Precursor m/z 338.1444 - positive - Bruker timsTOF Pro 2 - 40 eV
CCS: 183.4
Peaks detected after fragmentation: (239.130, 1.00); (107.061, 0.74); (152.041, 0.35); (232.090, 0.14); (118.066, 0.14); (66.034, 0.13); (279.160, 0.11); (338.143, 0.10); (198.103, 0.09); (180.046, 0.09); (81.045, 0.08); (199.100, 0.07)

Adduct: [M+H]+
Fragments: 232.090 C12H14N3S+, 198.103 C12H12N3+, 107.061 C6H7N2+
Formula: C18H19N5S
Rdbe: 12
Groups: benzene ring, pyrimidine
Smiles: C=CCn1c(Sc2cc(C)nc(C)n2)nnc1-c1ccc(C)cc1
Name: 2,4-dimethyl-6-{[5-(4-methylphenyl)-4-(prop-2-en-1-yl)-4H-1,2,4-triazol-3-yl]sulfanyl}pyrimidine
